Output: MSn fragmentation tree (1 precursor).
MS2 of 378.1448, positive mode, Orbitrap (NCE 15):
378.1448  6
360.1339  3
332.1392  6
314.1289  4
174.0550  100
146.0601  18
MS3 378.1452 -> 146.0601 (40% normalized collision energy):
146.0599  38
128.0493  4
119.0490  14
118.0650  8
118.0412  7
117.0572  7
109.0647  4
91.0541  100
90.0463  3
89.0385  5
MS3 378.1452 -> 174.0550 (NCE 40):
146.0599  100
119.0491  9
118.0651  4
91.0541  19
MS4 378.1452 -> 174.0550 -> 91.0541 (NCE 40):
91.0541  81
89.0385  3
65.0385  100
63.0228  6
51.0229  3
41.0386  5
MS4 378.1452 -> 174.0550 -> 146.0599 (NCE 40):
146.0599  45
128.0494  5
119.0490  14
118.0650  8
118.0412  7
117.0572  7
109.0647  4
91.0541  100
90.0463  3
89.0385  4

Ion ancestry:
C21H20N3O4+ -(C12H12N2O3)-> C9H8NO+
C21H20N3O4+ -(C11H12N2O2)-> C10H8NO2+ -(C3HNO2)-> C7H7+
C21H20N3O4+ -(C11H12N2O2)-> C10H8NO2+ -(CO)-> C9H8NO+
- What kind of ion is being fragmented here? [M+H]+
- Based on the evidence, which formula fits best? C21H19N3O4
- What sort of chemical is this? Carboxylic acids and derivatives / Amino acids, peptides, and analogues
- Compound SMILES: O=C(CN1Cc2ccccc2C1=O)NC(Cc1c[nH]c2ccccc12)C(=O)O
